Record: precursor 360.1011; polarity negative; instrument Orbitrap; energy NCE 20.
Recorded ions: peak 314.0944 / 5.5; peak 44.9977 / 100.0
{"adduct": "[M+HCOO]-", "formula": "C18H18ClNO2", "smiles": "O=C(CCc1cccc(Cl)c1)NCC1COc2ccccc21"}
